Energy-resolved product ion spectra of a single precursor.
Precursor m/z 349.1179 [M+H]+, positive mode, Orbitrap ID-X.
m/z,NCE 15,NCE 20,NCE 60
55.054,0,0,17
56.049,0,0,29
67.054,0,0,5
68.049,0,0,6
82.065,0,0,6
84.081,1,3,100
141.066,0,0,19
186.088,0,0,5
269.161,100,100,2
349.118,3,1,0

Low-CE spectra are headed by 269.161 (C12H21N4O3+); high-CE spectra are headed by 84.081 (C5H10N+).
FRAGMENTS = 269.161 C12H21N4O3+; 141.066 C6H9N2O2+; 84.081 C5H10N+; 56.049 C3H6N+; 55.054 C4H7+
FORMULA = C12H20N4O6S
SMILES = N1(OS(=O)(=O)O)C(=O)N2CC1CCC2C(=O)NC1CCNCC1
NAME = Relebactam
